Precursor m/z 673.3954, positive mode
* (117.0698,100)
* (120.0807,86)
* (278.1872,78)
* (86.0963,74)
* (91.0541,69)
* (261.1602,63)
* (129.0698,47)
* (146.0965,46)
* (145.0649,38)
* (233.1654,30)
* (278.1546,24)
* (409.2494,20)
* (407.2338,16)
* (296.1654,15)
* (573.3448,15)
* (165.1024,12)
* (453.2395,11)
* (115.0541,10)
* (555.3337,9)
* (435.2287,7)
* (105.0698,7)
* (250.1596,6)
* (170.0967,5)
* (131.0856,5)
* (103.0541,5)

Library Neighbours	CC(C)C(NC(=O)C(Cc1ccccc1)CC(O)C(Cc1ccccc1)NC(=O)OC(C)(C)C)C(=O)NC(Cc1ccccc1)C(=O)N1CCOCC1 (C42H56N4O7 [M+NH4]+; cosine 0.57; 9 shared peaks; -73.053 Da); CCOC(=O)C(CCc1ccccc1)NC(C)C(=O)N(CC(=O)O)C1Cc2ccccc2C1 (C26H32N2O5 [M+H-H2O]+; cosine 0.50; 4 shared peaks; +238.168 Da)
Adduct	[M+H]+
Formula	C39H52N4O6
Fragments	278.1872 C15H24N3O2+, 120.0807 C8H10N+, 117.0698 C9H9+
Groups	amide; alcohol; carbamate; benzene ring
Smiles	C(=O)(NC(CC(C)C)C(=O)NC(Cc1ccccc1)C(N)=O)C(Cc1ccccc1)CC(O)C(Cc1ccccc1)NC(=O)OC(C)(C)C
Instrument	Orbitrap ID-X
Collision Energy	merged NCE 15/20/60
